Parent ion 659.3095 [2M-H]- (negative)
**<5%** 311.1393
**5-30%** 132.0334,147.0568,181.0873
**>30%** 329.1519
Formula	C18H22N2O4
Fragments	329.1519 C18H21N2O4-, 181.0873 C10H13O3-, 147.0568 C8H7N2O-, 132.0334 C7H4N2O-
Rdbe	9
Groups	carboxylic acid; amide; methoxy; nitrile; benzene ring
Smiles	COc1ccc(C#N)cc1NC(=O)CC1(C(=O)O)CCCCCC1
Instrument	Bruker timsTOF Pro 2
Collision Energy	20/40/60 eV combined
Ccs	255.2
